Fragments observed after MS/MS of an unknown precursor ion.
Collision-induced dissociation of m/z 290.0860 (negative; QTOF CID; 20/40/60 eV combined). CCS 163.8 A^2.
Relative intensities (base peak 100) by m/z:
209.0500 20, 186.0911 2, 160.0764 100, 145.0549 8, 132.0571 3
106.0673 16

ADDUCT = [M-H]-
NEUTRAL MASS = 291.0929
PRECURSOR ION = C15H16NO3S-
FRAGMENTS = 209.0500 C10H11NO2S-, 160.0764 C10H10NO-, 145.0549 C9H7NO-, 106.0673 C7H8N-
FORMULA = C15H17NO3S
RDBE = 8
GROUPS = amide; benzene ring; furan
SMILES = Cc1ccccc1NC(=O)C(C)S(=O)c1ccoc1C
